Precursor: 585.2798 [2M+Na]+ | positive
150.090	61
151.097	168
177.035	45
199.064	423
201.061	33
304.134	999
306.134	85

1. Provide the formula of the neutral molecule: C15H23NO2S
2. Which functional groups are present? amide; benzene ring
3. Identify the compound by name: N-tert-butyl-2-[(3-methylphenyl)methanesulfinyl]propanamide
4. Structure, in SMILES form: Cc1cccc(CS(=O)C(C)C(=O)NC(C)(C)C)c1
5. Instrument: Bruker timsTOF Pro 2
6. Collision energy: 20/40/60 eV combined
7. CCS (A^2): 250.5
